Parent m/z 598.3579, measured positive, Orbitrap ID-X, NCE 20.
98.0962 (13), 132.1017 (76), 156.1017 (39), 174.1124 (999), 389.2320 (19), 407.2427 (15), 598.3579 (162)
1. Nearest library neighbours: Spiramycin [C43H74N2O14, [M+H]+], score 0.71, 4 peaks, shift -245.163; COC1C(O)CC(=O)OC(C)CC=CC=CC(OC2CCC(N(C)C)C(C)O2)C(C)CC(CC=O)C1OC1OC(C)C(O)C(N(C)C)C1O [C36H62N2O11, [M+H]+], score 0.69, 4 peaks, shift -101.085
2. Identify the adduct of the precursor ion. [M+H]+
3. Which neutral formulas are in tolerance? C31H51NO10 (-1.1 ppm), C27H47F4N5O5 (-1.2 ppm), C28H51F3N3O5P (-2.0 ppm), C24H51N7O8S (-2.3 ppm), C23H49FN9O6P (-3.6 ppm); 114 CHNOPSFCl formulas within 5 ppm
4. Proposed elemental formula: C31H51NO10
5. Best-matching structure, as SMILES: C1=CC(=O)C(C)CC(CC=O)C(OC2OC(C)C(O)C(N(C)C)C2O)C(C)C(O)CC(=O)OC(CC)C(CO)C=C1C
6. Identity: Mycaminosyltylonolide
